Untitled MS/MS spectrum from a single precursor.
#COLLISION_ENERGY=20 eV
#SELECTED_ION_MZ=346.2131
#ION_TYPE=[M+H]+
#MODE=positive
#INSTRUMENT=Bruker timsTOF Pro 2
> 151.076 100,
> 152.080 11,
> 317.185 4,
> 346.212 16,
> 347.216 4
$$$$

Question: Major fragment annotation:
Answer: 317.185 C18H25N2O3+, 151.076 C9H11O2+
Question: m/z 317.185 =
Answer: C18H25N2O3+
Question: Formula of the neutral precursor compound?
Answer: C19H27N3O3
Question: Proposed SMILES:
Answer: n1(CC)nccc1C1OCCC1CNCc1ccc(OC)c(OC)c1
